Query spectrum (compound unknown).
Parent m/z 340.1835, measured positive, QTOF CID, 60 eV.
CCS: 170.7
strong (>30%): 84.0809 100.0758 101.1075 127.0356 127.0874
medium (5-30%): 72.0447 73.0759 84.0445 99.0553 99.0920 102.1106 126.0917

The [M+H]+ assignment implies a neutral mass of 340.1835 - 1.0073 = 339.1762 Da.
There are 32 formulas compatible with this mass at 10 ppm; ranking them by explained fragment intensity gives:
C17H23F2N3O2 +1.2 ppm, 98%
C12H21N9O3 -1.5 ppm, 98%
C11H25N5O7 +2.4 ppm, 98%
C16H25N3O5 -9.4 ppm, 98%
Peak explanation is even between C17H23F2N3O2 and C12H21N9O3. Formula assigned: C17H23F2N3O2 (+1.2 ppm, RDBE 7).
Which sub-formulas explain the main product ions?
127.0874 C6H11N2O+, loss of C11H13F2NO
127.0356 C7H5F2+, loss of C10H19N3O2
101.1075 C5H13N2+, loss of C12H11F2NO2
100.0758 C5H10NO+, loss of C12H14F2N2O
99.0920 C5H11N2+, loss of C12H13F2NO2
99.0553 C4H7N2O+, loss of C13H17F2NO
84.0809 C5H10N+, loss of C12H14F2N2O2
Here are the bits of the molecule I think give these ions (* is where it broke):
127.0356 *C(*)c1ccc(F)c(F)c1
101.1075 *N1CCCN(*)CC1
99.0920 *N1CCCN(*)CC1
It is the C17H23F2N3O2 compound drawn as CC(=O)N1CCCN(C(=O)NCC(C)c2ccc(F)c(F)c2)CC1.
